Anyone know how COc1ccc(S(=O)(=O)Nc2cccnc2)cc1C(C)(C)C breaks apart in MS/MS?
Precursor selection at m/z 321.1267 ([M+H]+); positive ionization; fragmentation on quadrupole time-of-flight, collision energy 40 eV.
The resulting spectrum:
- big peaks: 94.0526 [C5H6N2+]
- mid-size peaks: 67.0417; 93.0448 [C5H5N2+]; 157.0072 [C5H5N2O2S+]; 227.1183; 291.0795 [C14H15N2O3S+]; 321.1275 [C16H21N2O3S+]
- small peaks: 133.1017 [C10H13+]
CCS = 181.5
